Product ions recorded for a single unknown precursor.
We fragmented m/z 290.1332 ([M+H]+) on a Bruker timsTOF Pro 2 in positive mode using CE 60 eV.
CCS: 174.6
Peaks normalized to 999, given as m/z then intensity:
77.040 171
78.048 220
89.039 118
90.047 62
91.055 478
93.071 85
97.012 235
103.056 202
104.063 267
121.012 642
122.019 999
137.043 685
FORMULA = C15H19N3OS
SMILES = CSc1ccc(C)c(C(=O)Nc2c(C)c(C)nn2C)c1
NAME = 2-methyl-5-(methylsulfanyl)-N-(1,3,4-trimethyl-1H-pyrazol-5-yl)benzamide
